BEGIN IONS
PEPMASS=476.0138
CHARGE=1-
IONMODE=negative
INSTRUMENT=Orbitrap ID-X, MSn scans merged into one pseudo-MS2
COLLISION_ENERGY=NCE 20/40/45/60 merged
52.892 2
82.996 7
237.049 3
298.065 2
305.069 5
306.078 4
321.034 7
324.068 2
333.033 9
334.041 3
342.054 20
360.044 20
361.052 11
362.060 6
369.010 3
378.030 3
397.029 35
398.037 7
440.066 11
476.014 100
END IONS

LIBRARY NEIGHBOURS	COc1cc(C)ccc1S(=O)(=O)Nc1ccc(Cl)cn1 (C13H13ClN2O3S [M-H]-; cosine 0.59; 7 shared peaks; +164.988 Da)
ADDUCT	[M-H]-
FORMULA	C20H14Cl2FN5O2S
PRECURSOR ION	C20H13Cl2FN5O2S-
SMILES	c1c(Nc2ncnc3ccc(-c4cnc(Cl)c(NS(C)(=O)=O)c4)cc23)ccc(F)c1Cl
